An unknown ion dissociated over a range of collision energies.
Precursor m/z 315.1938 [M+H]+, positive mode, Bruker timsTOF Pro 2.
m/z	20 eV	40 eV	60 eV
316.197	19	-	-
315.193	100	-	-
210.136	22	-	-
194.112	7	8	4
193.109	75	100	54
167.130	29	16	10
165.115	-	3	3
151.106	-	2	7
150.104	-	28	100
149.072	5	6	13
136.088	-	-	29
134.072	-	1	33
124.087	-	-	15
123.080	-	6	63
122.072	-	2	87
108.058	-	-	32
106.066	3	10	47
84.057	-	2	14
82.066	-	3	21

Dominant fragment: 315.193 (C16H23N6O+) at low energy, 150.104 (C8H12N3+) at high energy.
Question: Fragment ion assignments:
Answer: 210.136 C9H16N5O+; 193.109 C9H13N4O+; 167.130 C8H15N4+; 150.104 C8H12N3+; 149.072 C8H9N2O+; 136.088 C7H10N3+; 134.072 C7H8N3+; 122.072 C6H8N3+
Question: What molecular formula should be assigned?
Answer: C16H22N6O
Question: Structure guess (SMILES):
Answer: CC(NC(=O)N1CCC(c2nncn2C)CC1)c1cccnc1
